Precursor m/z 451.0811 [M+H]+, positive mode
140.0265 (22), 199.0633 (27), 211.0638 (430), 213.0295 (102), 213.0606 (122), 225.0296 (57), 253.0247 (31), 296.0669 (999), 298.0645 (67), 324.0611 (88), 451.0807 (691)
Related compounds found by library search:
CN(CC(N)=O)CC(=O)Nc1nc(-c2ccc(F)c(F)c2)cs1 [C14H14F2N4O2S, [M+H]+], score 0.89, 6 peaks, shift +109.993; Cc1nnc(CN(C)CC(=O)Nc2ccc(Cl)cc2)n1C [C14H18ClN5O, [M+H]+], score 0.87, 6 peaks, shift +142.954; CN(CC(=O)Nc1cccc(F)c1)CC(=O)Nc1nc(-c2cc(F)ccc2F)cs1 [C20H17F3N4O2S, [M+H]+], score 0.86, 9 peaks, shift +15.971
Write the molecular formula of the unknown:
C20H17ClF2N4O2S
The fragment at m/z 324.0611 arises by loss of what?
C6H6ClN
Anyone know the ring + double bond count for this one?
13
Resolved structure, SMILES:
C(=O)(CN(C)CC(=O)Nc1nc(-c2cc(F)ccc2F)cs1)Nc1ccccc1Cl
MS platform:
Bruker timsTOF Pro 2
Collision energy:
20 eV
CCS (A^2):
203.8
